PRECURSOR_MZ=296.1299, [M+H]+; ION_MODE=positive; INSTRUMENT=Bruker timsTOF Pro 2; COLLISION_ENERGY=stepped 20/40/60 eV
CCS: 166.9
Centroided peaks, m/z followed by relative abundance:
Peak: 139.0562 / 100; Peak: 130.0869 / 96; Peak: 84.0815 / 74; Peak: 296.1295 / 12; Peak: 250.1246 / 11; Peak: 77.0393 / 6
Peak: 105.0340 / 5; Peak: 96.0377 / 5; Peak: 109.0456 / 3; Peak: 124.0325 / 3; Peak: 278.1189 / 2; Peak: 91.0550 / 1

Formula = C15H18FNO4
Name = (2R)-1-[2-(3-fluoro-4-methoxyphenyl)acetyl]piperidine-2-carboxylic acid
Smiles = COc1ccc(CC(=O)N2CCCCC2C(=O)O)cc1F
